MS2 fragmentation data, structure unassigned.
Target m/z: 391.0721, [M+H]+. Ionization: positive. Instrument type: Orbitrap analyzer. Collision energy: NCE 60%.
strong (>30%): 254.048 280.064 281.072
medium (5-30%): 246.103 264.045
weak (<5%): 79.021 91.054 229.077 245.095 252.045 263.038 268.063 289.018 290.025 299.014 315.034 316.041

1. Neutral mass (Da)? 390.0650
2. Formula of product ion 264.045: C16H9ClN2+
3. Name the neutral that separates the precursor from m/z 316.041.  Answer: C2H5NO2
4. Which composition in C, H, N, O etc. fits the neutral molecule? C18H16Cl2N4O2
5. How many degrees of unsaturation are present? 12
6. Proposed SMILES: Nc1ccc(-c2cc(Cl)c(Cl)c3[nH]c4c(c23)CN(C(=O)CO)CC4)cn1
